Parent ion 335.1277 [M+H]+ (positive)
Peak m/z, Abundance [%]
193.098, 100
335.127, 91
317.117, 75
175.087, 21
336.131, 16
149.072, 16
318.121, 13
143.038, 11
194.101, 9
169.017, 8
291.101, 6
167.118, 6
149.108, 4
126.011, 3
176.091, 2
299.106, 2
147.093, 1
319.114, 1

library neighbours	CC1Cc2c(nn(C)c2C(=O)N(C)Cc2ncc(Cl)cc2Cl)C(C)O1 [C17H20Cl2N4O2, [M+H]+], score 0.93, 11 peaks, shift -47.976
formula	C16H19ClN4O2
precursor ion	C16H20ClN4O2+
groups	amide, pyridine, pyrazole, aryl chloride
smiles	c12nn(C)c(C(=O)NCc3ncccc3Cl)c1CC(C)OC2C
instrument	Bruker timsTOF Pro 2
collision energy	20 eV
ccs	181.8
